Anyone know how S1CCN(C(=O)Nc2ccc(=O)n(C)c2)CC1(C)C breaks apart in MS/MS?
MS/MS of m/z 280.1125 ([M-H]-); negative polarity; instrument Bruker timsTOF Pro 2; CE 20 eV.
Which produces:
picco 220.1101: 42 (C11H14N3O2-)
picco 192.0780: 17 (C9H10N3O2-)
picco 130.0685: 100 (C6H12NS-)
picco 123.0563: 37 (C6H7N2O-)
CCS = 188.4
